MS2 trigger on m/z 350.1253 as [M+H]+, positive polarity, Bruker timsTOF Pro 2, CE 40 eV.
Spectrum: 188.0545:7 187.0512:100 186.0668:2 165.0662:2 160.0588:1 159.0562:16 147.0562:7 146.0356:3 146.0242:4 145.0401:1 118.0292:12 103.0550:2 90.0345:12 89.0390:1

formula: C18H15N5O3
groups: amide, benzene ring, furan, pyrimidine
smiles: Cc1nnc(-c2ccc(C(=O)Nc3ncnc4oc(C)c(C)c34)cc2)o1
name: N-{5,6-dimethylfuro[2,3-d]pyrimidin-4-yl}-4-(5-methyl-1,3,4-oxadiazol-2-yl)benzamide
